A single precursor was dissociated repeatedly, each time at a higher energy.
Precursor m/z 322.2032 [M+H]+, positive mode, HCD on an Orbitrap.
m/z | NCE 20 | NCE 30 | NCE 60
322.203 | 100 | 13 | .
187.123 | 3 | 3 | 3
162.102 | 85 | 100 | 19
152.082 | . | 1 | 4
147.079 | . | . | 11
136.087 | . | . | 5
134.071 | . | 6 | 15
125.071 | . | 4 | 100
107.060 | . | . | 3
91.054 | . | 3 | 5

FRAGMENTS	162.102 C9H12N3+; 147.079 C8H9N3+; 134.071 C7H8N3+
FORMULA	C19H23N5
SMILES	CCc1cnc(N2CC(n3c(C(C)C)nc4ccccc43)C2)nc1
